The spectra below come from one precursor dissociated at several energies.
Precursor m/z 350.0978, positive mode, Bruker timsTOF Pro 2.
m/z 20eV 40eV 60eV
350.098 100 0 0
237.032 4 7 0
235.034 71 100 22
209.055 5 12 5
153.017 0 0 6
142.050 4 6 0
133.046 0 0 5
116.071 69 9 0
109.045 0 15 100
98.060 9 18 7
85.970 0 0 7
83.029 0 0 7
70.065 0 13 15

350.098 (C16H17FN3O3S+) dominates at low energy and 109.045 (C7H6F+) at high energy.
adduct: [M+H]+
formula: C16H16FN3O3S
smiles: O=C(O)C1CCN(C(=O)Nc2ncc(Cc3ccccc3F)s2)C1
